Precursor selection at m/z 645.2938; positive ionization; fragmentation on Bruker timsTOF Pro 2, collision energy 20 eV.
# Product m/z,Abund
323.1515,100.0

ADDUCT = [2M+H]+
NEUTRAL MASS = 322.1430
FORMULA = C18H18N4O2
FRAGMENTS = 323.1515 C18H19N4O2+
RDBE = 12
